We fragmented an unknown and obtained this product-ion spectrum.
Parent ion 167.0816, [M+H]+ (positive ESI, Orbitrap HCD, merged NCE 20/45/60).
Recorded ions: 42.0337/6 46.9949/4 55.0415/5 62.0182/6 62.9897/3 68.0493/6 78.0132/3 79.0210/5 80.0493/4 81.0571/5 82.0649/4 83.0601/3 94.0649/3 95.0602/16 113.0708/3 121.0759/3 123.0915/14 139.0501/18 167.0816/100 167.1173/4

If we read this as [M+H]+, the neutral should be 167.0816 - 1.0073 = 166.0743 Da.
Nothing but C8H10N2O2 fits inside 5 ppm (+0.6 ppm off, RDBE 5).
Peak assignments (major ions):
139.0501 C6H7N2O2+, loss of ethylene (C2H4)
123.0915 C7H11N2+, loss of carbon dioxide (CO2)
121.0759 C7H9N2+, loss of formic acid (or H2O + CO) (CH2O2)
95.0602 C5H7N2+, loss of C3H4O2
Bond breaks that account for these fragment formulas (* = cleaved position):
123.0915 *c1c2c(nn1C)CCC2
121.0759 *c1c2c(nn1C)CCC2
Confirmed: C1Cc2nn(C)c(C(=O)O)c2C1 (C8H10N2O2).
